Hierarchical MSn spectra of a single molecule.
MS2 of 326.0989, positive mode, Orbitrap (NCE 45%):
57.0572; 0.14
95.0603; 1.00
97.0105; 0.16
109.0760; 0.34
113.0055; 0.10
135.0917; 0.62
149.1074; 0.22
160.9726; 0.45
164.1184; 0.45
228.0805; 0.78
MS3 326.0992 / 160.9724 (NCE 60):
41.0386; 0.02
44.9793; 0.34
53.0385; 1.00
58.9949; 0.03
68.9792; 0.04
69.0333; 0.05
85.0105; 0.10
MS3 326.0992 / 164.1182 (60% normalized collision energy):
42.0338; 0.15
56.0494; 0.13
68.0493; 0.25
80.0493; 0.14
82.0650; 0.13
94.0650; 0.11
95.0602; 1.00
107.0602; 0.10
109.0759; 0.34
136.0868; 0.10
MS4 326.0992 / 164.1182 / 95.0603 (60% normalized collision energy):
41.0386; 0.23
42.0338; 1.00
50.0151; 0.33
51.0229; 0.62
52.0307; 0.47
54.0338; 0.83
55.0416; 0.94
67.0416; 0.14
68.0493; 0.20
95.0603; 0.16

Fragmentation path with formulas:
C14H20N3O2S2+, minus C9H15N3 gives C5H5O2S2+
C14H20N3O2S2+, minus C5H6O2S2 gives C9H14N3+, minus C4H7N gives C5H7N2+
- Which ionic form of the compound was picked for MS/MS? [M+H]+
- What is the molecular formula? C14H19N3O2S2
- Which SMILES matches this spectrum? Cc1ccc(S(=O)(=O)N2CCCC(c3ccn(C)n3)C2)s1
